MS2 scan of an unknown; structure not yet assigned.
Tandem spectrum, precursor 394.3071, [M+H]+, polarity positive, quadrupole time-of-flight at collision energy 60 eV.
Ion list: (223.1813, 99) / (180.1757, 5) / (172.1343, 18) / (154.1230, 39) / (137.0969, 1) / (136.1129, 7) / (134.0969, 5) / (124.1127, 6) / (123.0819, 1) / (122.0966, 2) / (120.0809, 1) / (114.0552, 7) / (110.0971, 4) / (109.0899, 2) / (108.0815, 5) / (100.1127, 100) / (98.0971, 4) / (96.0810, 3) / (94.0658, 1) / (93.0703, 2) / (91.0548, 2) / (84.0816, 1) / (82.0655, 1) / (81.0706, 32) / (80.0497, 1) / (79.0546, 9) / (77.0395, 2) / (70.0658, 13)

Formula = C22H39N3O3
Smiles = CC1CCN(C2CCC(NC(=O)N3CCCC3C3COCCC3O)CC2)CC1
Name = 2-(4-hydroxyoxan-3-yl)-N-[4-(4-methylpiperidin-1-yl)cyclohexyl]pyrrolidine-1-carboxamide
